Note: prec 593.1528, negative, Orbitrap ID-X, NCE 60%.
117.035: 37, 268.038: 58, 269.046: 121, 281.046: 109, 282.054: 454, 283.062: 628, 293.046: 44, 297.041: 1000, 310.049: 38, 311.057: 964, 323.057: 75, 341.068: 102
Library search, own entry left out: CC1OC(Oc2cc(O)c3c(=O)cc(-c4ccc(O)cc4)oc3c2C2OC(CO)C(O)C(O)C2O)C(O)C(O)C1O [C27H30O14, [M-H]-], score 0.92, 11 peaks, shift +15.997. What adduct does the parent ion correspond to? [M-H]-. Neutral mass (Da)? 594.1585. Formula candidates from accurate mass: C24H35Cl2F3O9 (-1.6 ppm), C27H30O15 (+2.7 ppm), C20H37Cl2FN6O5S2 (-4.6 ppm); 450 CHNOPSFCl formulas within 5 ppm. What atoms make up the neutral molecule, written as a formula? C27H30O15. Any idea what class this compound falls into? Phenylpropanoids and polyketides > Flavonoids. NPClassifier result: Shikimates and Phenylpropanoids; Flavonoids; Flavones. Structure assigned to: Saponarin. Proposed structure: O=c1cc(-c2ccc(O)cc2)oc2cc(OC3OC(CO)C(O)C(O)C3O)c(C3OC(CO)C(O)C(O)C3O)c(O)c12. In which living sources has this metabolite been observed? Plagiomnium cuspidatum, Hordeum vulgare, Bryonia dioica and 1 more.
